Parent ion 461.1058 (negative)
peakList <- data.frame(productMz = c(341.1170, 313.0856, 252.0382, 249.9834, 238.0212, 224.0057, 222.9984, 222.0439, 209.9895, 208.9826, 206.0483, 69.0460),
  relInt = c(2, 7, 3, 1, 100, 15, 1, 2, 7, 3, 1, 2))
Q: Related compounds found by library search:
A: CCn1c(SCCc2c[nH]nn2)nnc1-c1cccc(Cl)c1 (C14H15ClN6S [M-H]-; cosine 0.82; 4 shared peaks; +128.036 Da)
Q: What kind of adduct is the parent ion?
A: [M+HCOO]-
Q: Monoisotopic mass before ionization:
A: 416.1074
Q: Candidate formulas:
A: C20H21ClN4O2S (+0.5 ppm), C17H18F6O5 (+4.2 ppm), C13H17F5N6O2S (+5.3 ppm); 236 CHNOPSFCl formulas within 10 ppm
Q: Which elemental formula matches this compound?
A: C20H21ClN4O2S
Q: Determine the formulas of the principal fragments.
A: 238.0212 C10H9ClN3S-, 224.0057 C9H7ClN3S-, 209.9895 C8H5ClN3S-
Q: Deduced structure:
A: CCn1c(SCC(=O)NCc2ccc(OC)cc2)nnc1-c1ccc(Cl)cc1
Q: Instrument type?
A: Bruker timsTOF Pro 2
Q: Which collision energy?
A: 40 eV
Q: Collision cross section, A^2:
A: 202.7
